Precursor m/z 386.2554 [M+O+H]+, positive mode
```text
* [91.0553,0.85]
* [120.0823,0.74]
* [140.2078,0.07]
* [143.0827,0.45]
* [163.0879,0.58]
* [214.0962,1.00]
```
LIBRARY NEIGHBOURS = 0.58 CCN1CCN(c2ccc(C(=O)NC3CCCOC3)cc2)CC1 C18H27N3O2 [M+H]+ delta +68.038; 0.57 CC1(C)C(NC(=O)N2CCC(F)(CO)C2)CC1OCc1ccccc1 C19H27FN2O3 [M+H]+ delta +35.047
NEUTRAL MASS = 369.2529
FORMULA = C21H31N5O
FRAGMENTS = 214.0962 C12H12N3O+, 120.0823 C8H10N+, 91.0553 C7H7+
DIAGNOSTIC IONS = 91.0553 = benzyl/tropylium
SMILES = c1cc(CNC(=O)NC2CCN(C(C)(C)C)CC2)ccc1Cn1cccn1
INSTRUMENT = Bruker timsTOF Pro 2
COLLISION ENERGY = 20/40 eV combined
CCS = 187.9
